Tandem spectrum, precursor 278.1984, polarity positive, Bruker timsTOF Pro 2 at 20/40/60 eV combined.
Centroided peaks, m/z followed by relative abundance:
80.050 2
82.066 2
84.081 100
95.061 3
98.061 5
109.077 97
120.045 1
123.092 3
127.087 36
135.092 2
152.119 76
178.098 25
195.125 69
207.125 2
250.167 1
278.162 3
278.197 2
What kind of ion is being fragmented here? [M+H]+
Monoisotopic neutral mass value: 277.1903
Fragment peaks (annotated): 152.119 C8H14N3+; 109.077 C6H9N2+; 84.081 C5H10N+
If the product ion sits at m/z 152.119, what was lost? C6H10N2O
Which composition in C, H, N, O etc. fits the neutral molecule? C14H23N5O
What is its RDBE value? 6
Structure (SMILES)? Cn1ncc2c1CCCN(C(=O)NCCC1(N)CC1)C2
